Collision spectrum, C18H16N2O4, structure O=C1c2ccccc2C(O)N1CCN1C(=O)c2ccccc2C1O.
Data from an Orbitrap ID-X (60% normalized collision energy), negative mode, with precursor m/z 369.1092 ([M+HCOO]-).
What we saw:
**abundant (>30%)** 146.0239 [C8H4NO2-] 120.0448 [C7H6NO-] 41.9980 [CNO-]
**less abundant (5-30%)** 146.0602 [C9H8NO-] 44.9977
**low abundance (<5%)** 267.1125 [C16H15N2O2-]
